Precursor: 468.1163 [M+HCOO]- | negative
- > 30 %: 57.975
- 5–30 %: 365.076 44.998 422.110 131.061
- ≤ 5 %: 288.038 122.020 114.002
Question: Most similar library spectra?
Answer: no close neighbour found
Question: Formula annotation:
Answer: C21H21N5OS2
Question: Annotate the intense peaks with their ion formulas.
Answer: 422.110 C21H20N5OS2-, 288.038 C12H10N5S2-
Question: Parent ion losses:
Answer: CH2O2 (formic acid from the adduct) to 422.110
Question: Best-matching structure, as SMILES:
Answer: CC(=O)CSc1nnc(-c2sc3nc(C)cc(C)c3c2N)n1Cc1ccccc1
Question: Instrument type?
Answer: Orbitrap ID-X, MSn scans merged into one pseudo-MS2
Question: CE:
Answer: stepped or merged NCE 15/20/40/60
